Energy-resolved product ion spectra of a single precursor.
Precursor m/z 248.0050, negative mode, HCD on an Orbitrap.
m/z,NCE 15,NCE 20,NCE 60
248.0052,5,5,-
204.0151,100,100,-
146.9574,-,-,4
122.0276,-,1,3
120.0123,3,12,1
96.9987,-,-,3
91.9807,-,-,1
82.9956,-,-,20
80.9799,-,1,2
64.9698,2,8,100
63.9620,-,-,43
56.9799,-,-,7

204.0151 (C7H10NO2S2-) rules the low-energy spectrum, and 64.9698 (HO2S-) rules the high-energy one.
Adduct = [M-H]-
Fragments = 204.0151 C7H10NO2S2-; 120.0123 C3H6NO2S-; 82.9956 C4H3S-; 64.9698 HO2S-; 63.9620 O2S-
Formula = C8H11NO4S2
Smiles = CCCNS(=O)(=O)c1csc(C(=O)O)c1
